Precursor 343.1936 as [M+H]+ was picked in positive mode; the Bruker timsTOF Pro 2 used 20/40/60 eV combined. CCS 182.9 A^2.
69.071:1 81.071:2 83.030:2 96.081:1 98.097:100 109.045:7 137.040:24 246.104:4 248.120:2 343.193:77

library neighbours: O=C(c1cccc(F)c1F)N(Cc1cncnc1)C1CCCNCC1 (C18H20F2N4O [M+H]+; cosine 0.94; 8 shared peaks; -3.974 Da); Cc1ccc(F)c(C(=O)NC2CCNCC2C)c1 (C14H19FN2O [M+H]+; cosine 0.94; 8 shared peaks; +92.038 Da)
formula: C19H23FN4O
fragments: 137.040 C8H6FO+, 109.045 C7H6F+, 98.097 C6H12N+
smiles: Cc1ccc(F)c(C(=O)N(Cc2cncnc2)C2CCCNCC2)c1
name: N-(azepan-4-yl)-2-fluoro-5-methyl-N-[(pyrimidin-5-yl)methyl]benzamide
